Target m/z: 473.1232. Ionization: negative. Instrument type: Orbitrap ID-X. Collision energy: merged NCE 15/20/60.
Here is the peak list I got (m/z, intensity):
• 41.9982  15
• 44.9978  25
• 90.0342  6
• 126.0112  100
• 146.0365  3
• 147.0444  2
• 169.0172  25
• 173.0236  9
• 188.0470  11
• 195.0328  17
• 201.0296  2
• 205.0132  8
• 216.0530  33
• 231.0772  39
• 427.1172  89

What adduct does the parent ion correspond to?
[M+HCOO]-
MONOISOTOPIC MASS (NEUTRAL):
428.1251
Possible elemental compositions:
C21H21ClN4O4 (-0.3 ppm), C13H21N10O3PS (-1.5 ppm), C15H22F2N2O10 (+1.7 ppm), C16H23F3N2O6S (+4.9 ppm); 125 CHNOPSFCl formulas within 5 ppm
What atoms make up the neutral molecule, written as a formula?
C21H21ClN4O4
Do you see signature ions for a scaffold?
41.9982 = cyanate
Canonical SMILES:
COc1ccc(-c2ccc(=O)n(CCNC(=O)Nc3ccccc3Cl)n2)cc1OC
